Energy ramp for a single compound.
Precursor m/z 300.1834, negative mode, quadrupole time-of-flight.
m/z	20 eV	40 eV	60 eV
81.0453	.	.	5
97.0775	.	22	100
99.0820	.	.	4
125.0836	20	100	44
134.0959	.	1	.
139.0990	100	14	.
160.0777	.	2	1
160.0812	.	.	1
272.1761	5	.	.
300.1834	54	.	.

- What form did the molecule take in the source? [M-H]-
- Annotate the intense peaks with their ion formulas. 139.0990 C6H11N4-; 125.0836 C5H9N4-
- Neutral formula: C16H23N5O
- Any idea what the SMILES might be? c1c(C)cc(C)c(NC(=O)Cn2nnnc2C(C)(C)C)c1C
- Library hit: 2-(5-tert-butyl-1H-1,2,3,4-tetrazol-1-yl)-N-(2,4,6-trimethylphenyl)acetamide
